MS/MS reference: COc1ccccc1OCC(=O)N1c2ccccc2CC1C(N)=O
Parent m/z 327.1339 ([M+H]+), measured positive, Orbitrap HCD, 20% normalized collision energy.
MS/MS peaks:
Major [30-100%]: 130.065 [C9H8N+],137.060 [C8H9O2+],282.113 [C17H16NO3+]. Moderate [5-30%]: 118.065 [C8H8N+],125.060 [C7H9O2+],155.070,175.087 [C10H11N2O+],203.082 [C11H11N2O2+].
